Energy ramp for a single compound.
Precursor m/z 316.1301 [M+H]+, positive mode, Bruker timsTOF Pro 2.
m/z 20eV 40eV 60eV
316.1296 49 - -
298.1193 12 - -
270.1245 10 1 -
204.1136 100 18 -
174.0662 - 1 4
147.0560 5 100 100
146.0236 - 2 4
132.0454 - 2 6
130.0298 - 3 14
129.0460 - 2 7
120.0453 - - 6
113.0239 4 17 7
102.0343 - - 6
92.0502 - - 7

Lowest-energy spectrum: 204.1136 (C11H14N3O+) on top. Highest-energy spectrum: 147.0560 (C8H7N2O+) on top.
Can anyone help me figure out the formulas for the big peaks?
298.1193 C16H16N3O3+; 204.1136 C11H14N3O+; 147.0560 C8H7N2O+; 130.0298 C8H4NO+; 113.0239 C5H5O3+
Assigned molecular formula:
C16H17N3O4
Putative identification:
2-{ethyl[(4-oxo-3,4-dihydroquinazolin-2-yl)methyl]carbamoyl}cyclopropane-1-carboxylic acid
Tentative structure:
CCN(Cc1nc2ccccc2c(=O)[nH]1)C(=O)C1CC1C(=O)O
